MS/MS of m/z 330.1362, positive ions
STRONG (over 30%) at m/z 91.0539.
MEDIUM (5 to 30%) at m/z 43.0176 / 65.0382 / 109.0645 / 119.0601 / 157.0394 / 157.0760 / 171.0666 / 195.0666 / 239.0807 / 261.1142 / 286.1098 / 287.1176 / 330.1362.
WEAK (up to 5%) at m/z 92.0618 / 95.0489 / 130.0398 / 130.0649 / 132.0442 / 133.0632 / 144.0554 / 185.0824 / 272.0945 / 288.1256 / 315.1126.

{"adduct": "[M+H]+", "formula": "C19H15N5O", "smiles": "Cc1cccc(-c2cc3nc(-c4ccc(C)o4)c(C#N)c(N)n3n2)c1", "name": "7-amino-5-(5-methyl-2-furyl)-2-(3-methylphenyl)pyrazolo[1,5-a]pyrimidine-6-carbonitrile", "instrument": "Orbitrap ID-X", "collision_energy": "60% (normalized)"}
